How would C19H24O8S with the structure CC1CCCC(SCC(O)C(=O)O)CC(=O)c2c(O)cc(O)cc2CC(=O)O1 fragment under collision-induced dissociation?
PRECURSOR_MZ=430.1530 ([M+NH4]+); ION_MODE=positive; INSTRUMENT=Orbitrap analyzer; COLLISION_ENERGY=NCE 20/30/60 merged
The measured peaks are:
Large (30-100%): 81.0697; 123.0805; 167.0342; 169.0499; 245.0846. Medium (5-30%): 95.0854; 123.0440; 291.1233.
